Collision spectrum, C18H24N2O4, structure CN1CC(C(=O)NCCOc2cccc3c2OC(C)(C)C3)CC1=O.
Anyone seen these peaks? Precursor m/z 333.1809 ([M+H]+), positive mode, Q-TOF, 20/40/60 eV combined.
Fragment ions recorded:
126.056 (100, C6H8NO2+), 333.181 (86, C18H25N2O4+), 169.098 (68, C8H13N2O2+), 98.061 (23, C5H8NO+), 290.140 (21, C16H20NO4+), 149.060 (2, C9H9O2+), 208.134 (2, C12H18NO2+)
Ion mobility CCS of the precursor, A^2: 174.7
